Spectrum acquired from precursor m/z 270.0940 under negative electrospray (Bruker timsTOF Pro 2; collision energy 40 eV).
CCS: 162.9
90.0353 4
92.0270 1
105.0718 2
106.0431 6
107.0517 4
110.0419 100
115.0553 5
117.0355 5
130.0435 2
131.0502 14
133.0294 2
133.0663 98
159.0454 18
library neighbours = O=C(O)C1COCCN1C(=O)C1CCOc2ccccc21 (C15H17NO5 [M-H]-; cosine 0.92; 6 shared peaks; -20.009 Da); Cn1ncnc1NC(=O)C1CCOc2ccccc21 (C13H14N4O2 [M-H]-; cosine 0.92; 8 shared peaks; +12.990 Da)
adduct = [M-H]-
candidate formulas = C10H22ClNO3S (+1.4 ppm), C16H14FNO2 (+1.5 ppm), C6H12F3N7O2 (+3.0 ppm), C8H13N7O4 (-6.0 ppm), C10H19ClFNO4 (+9.6 ppm); 24 CHNOPSFCl formulas within 10 ppm
formula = C16H14FNO2
fragments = 159.0454 C10H7O2-, 133.0663 C9H9O-, 131.0502 C9H7O-, 115.0553 C9H7-, 110.0419 C6H5FN-
smiles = O=C(Nc1ccc(F)cc1)C1CCOc2ccccc21
